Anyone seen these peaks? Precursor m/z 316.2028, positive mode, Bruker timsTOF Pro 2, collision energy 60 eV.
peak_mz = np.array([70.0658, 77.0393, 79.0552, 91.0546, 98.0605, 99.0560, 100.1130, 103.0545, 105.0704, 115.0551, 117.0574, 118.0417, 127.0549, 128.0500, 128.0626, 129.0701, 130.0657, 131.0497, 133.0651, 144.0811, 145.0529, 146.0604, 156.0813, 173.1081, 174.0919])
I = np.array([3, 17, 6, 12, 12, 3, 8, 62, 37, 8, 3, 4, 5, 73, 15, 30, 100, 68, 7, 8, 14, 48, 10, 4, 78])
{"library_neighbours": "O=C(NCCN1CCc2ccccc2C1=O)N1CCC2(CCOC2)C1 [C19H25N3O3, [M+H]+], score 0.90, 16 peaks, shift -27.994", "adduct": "[M+H]+", "neutral_mass": "315.1947", "candidate_formulas": "C9H27FN7O2P (+2.3 ppm), C18H25N3O2 (+2.7 ppm), C12H27F2N3O4 (-4.6 ppm), C15H26F5N (-9.6 ppm); 18 CHNOPSFCl formulas within 10 ppm", "formula": "C18H25N3O2", "fragments": "174.0919 C11H12NO+; 131.0497 C9H7O+; 130.0657 C9H8N+; 128.0500 C9H6N+; 103.0545 C8H7+", "diagnostic_ions": "77.0393 = phenyl", "smiles": "C=C(C)CN(CC)C(=O)NCCN1CCc2ccccc2C1=O"}
